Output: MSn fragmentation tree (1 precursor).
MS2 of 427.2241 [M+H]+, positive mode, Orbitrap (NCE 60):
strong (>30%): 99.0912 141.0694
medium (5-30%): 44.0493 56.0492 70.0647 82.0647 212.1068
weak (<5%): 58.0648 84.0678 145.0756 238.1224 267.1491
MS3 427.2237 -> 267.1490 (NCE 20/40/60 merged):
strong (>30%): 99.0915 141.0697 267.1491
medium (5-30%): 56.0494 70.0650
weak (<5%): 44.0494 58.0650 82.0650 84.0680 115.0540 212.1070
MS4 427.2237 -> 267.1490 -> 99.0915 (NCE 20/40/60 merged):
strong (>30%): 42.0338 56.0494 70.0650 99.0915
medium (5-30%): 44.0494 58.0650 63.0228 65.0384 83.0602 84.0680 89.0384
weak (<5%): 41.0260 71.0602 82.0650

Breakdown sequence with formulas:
C25H27N6O+ -(C8H8N4)-> C17H19N2O+ -(C12H8O)-> C5H11N2+
FORMULA	C25H26N6O
SMILES	c1cccc2cccc(CC(=O)N3CCN(Cc4nnnn4-c4ccc(C)cc4)CC3)c12
